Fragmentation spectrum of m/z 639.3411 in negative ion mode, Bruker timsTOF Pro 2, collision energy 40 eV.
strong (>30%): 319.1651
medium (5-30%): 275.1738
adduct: [2M-H]-
neutral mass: 320.1736
formula: C17H24N2O4
fragments: 319.1651 C17H23N2O4-
